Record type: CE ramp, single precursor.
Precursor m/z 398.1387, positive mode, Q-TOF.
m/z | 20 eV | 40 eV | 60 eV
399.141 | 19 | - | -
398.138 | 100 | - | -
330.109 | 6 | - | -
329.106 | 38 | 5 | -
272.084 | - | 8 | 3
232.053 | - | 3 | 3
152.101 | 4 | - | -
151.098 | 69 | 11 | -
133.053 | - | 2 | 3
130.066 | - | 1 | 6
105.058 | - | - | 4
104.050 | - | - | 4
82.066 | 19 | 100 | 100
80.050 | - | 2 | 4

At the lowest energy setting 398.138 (C20H21ClN5O2+) is the base peak; at the highest, 82.066 (C5H8N+) is.
adduct	[M+H]+
fragments	329.106 C18H18ClN2O2+, 151.098 C7H11N4+, 82.066 C5H8N+
formula	C20H20ClN5O2
smiles	O=C(CN1CCC(n2cncn2)C1)Nc1ccc(Oc2cccc(Cl)c2)cc1
